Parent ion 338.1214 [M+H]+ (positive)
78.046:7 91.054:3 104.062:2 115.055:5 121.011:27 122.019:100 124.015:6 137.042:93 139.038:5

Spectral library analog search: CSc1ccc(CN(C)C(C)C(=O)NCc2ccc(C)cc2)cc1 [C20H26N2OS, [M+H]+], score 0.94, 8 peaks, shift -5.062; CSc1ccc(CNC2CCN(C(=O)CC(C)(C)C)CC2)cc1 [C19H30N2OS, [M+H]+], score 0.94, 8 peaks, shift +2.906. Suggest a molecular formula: C20H19NO2S. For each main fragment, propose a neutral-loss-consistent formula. 137.042 C8H9S+; 122.019 C7H6S+; 121.011 C7H5S+; 115.055 C9H7+; 78.046 C6H6+. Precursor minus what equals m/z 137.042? C12H11NO2. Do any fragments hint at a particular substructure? 91.054 = benzyl/tropylium. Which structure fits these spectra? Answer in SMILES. CSc1ccc(CN(C)C(=O)c2cc3ccccc3cc2O)cc1. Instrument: Bruker timsTOF Pro 2. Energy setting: 60 eV. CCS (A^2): 183.4.
